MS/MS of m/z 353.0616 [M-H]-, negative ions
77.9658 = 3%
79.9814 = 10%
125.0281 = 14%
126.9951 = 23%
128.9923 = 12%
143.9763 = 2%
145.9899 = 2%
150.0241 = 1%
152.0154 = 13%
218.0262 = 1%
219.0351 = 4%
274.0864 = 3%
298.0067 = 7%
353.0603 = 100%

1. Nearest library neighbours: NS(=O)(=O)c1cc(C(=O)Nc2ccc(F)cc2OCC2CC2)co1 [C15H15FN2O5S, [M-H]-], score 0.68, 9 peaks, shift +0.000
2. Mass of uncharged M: 354.0686
3. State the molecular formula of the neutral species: C15H15FN2O5S
4. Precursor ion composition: C15H14FN2O5S-
5. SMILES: NS(=O)(=O)c1cc(C(=O)Nc2cc(F)ccc2OCC2CC2)co1
6. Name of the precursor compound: N-[2-(cyclopropylmethoxy)-5-fluorophenyl]-5-sulfamoylfuran-3-carboxamide
7. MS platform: Bruker timsTOF Pro 2
8. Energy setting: 20/40/60 eV combined
9. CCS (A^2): 186.3
